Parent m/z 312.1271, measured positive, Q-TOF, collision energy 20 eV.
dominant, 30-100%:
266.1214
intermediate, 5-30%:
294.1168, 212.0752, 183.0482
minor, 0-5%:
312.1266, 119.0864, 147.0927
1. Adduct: [M+H]+
2. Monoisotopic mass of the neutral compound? 311.1191
3. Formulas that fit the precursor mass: C12H22FNO5S (-1.4 ppm), C15H21NO4S (+2.2 ppm), C10H22ClN5O2S (+5.0 ppm), C13H18FN5OS (-5.7 ppm); 34 CHNOPSFCl formulas within 10 ppm
4. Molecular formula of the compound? C15H21NO4S
5. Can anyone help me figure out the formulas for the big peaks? 294.1168 C15H20NO3S+; 266.1214 C14H20NO2S+; 212.0752 C10H14NO2S+; 183.0482 C9H11O2S+
6. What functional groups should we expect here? carboxylic acid; sulfonamide; benzene ring; piperidine
7. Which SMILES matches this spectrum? CC(C)c1ccc(S(=O)(=O)N2CCCC(C(=O)O)C2)cc1
8. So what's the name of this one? 1-[4-(propan-2-yl)benzenesulfonyl]piperidine-3-carboxylic acid
